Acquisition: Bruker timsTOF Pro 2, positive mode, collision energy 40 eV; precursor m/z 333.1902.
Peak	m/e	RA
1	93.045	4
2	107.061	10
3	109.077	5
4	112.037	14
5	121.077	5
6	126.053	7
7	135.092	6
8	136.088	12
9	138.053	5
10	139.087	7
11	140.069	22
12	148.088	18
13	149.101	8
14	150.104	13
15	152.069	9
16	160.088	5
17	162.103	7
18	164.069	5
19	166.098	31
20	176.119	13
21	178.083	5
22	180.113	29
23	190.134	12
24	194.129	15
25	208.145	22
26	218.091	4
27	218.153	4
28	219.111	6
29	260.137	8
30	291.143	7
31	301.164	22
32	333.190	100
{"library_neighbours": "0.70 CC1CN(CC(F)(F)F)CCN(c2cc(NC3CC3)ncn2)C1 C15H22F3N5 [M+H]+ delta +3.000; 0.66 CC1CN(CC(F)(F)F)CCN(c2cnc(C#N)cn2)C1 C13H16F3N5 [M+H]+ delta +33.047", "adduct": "[M+H]+", "neutral_mass": "332.1824", "candidate_formulas": "C15H23F3N4O (+1.6 ppm), C12H24F4N4O2 (-1.9 ppm), C10H26F2N6O2S (+7.0 ppm); 29 CHNOPSFCl formulas within 10 ppm", "formula": "C15H23F3N4O", "precursor_ion": "C15H24F3N4O+", "smiles": "COCc1nc(C)cc(N2CCN(CC(F)(F)F)CC(C)C2)n1", "name": "1-[2-(methoxymethyl)-6-methylpyrimidin-4-yl]-6-methyl-4-(2,2,2-trifluoroethyl)-1,4-diazepane"}
